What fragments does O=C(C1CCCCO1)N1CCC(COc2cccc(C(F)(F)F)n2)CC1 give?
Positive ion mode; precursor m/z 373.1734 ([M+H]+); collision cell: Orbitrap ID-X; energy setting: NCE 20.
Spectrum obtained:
strong (>30%): 98.0961 210.1486 373.1724
medium (5-30%): 85.0645
weak (<5%): 182.1539 261.1204
